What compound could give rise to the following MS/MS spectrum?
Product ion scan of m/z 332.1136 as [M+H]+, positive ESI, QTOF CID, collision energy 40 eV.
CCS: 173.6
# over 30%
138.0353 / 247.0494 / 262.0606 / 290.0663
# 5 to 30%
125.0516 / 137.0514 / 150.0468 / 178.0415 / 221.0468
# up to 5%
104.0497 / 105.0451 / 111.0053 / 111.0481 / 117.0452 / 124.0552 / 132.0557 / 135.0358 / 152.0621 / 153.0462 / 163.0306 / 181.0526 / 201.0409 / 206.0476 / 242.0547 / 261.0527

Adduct [M+H]+ -> M = 332.1136 - 1.0073 = 331.1063 Da
Accurate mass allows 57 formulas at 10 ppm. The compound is C13H13F4N5O (+2.1 ppm, 8 rings plus double bonds).
Product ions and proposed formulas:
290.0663 C10H8F4N5O+, loss of propene (C3H6)
138.0353 C7H5FNO+, loss of C6H9F3N4
Observed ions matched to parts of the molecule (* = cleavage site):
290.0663 *n1nnnc1-c1ccc(NC(=O)CC(F)(F)F)cc1F
138.0353 *C(=O)Nc1ccc(*)c(F)c1
Everything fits 3,3,3-trifluoro-N-{3-fluoro-4-[1-(propan-2-yl)-1H-1,2,3,4-tetrazol-5-yl]phenyl}propanamide, C13H13F4N5O, SMILES CC(C)n1nnnc1-c1ccc(NC(=O)CC(F)(F)F)cc1F.
